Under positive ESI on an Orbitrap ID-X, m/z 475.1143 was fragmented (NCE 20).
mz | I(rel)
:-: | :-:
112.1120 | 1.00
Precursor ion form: [M+H]+
Which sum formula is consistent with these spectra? C22H24BrFN4O2
Which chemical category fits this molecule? Diazanaphthalenes / Benzodiazines
Name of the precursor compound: Vandetanib
Translate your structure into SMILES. COc1cc2c(Nc3ccc(Br)cc3F)ncnc2cc1OCC1CCN(C)CC1
